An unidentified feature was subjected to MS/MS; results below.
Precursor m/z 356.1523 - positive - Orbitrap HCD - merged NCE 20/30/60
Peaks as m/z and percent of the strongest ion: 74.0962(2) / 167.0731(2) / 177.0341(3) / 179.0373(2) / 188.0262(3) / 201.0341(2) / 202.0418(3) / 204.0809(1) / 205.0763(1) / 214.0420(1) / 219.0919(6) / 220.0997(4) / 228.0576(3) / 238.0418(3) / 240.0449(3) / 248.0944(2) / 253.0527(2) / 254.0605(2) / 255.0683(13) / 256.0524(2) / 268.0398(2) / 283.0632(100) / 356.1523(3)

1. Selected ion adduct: [M+H]+
2. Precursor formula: C20H23ClN3O+
3. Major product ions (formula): 283.0632 C16H12ClN2O+, 255.0683 C15H12ClN2+, 238.0418 C15H9ClN+, 220.0997 C15H12N2+, 219.0919 C15H11N2+
4. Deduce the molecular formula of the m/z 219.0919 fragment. C15H11N2+
5. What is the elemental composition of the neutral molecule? C20H22ClN3O
6. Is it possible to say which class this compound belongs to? Quinolines and derivatives / Aminoquinolines and derivatives
7. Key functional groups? phenol, tertiary amine, aniline nitrogen, benzene ring, pyridine, aryl chloride
8. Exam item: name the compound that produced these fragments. amodiaquine
9. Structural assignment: CCN(CC)Cc1cc(Nc2ccnc3cc(Cl)ccc23)ccc1O
